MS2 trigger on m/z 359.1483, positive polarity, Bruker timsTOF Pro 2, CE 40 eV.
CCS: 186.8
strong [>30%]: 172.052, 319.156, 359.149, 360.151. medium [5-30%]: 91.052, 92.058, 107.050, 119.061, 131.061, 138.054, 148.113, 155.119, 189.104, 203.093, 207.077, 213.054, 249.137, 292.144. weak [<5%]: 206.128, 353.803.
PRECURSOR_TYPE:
[M+Na]+
Monoisotopic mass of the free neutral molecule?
336.1586
Can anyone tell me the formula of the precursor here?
C19H20N4NaO2+
What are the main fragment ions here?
319.156 C19H19N4O+; 172.052 C9H6N3O+; 148.113 C10H14N+
Calculated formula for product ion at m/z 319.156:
C19H19N4O+
Loss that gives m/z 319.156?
HNaO
Proposed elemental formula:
C19H20N4O2
Unsaturation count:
12
Which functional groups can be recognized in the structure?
amide; alcohol; benzene ring
Q: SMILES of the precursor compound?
CN(C(=O)c1ncn(-c2ccccc2)n1)C(CO)Cc1ccccc1
